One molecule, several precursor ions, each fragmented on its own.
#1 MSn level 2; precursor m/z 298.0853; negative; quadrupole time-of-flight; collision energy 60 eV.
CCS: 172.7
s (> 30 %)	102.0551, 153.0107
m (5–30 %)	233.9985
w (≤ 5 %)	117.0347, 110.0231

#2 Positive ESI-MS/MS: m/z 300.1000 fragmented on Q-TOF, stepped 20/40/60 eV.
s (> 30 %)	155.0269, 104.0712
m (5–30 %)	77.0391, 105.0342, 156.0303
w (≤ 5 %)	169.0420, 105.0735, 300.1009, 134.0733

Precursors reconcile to 299.0926 from 298.0853 as [M-H]-, 299.0927 from 300.1000 as [M+H]+.
{"formula": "C14H18ClNO4", "fragments": "from the [M+H]+ precursor, 155.0269 C8H8ClO+, 105.0342 C7H5O+, 104.0712 C4H10NO2+, 77.0391 C6H5+", "smiles": "COc1ccc(CCC(=O)N(C)C(C)C(=O)O)cc1Cl"}
